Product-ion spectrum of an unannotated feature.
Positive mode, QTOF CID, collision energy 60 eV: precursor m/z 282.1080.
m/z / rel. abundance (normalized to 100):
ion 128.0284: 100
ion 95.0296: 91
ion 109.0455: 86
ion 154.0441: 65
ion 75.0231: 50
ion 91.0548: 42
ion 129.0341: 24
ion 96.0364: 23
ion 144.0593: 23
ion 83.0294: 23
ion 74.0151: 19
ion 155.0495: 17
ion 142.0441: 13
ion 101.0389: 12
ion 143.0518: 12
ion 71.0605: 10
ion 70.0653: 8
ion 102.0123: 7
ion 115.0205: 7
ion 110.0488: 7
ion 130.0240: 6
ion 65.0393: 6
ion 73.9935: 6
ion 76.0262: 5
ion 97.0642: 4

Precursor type [M+H]+; M(neutral) = 282.1080 - 1.0073 = 281.1007 Da.
Mass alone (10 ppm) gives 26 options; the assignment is C13H16FN3OS, error +3.2 ppm, RDBE 7.
My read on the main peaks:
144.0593 C5H10N3S+, loss of C8H7FO
109.0455 C7H6F+, loss of C6H11N3OS; fluorobenzyl
95.0296 C6H4F+, loss of C7H13N3OS
83.0294 C5H4F+, loss of C8H13N3OS
75.0231 C6H3+, loss of C7H14FN3OS
Annotated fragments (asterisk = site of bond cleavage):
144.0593 *Sc1nnc(C(C)C)[nH]1
95.0296 *c1ccc(F)cc1
75.0231 *c1ccc(*)cc1
Structure: CC(C)c1nnc(SCCOc2ccc(F)cc2)[nH]1 (C13H16FN3OS).
